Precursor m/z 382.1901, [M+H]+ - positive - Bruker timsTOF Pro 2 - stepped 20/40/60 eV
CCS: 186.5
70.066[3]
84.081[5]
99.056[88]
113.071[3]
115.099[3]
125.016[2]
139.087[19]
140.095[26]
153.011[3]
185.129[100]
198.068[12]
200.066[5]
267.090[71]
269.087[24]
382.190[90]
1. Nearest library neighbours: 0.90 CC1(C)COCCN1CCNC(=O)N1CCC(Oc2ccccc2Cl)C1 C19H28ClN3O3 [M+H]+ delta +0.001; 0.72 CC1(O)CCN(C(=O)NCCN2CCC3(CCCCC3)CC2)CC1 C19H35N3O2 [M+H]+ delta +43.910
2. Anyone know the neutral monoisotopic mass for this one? 381.1819
3. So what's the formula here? C19H28ClN3O3
4. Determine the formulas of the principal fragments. 267.090 C13H16ClN2O2+, 198.068 C10H13ClNO+, 185.129 C9H17N2O2+, 140.095 C7H12N2O+, 139.087 C7H11N2O+, 113.071 C5H9N2O+, 99.056 C4H7N2O+, 84.081 C5H10N+
5. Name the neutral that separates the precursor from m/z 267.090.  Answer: C6H13NO
6. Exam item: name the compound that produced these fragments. 3-(2-chlorophenoxy)-N-[2-(2,2-dimethylmorpholin-4-yl)ethyl]pyrrolidine-1-carboxamide
7. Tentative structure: CC1(C)CN(CCNC(=O)N2CCC(Oc3ccccc3Cl)C2)CCO1
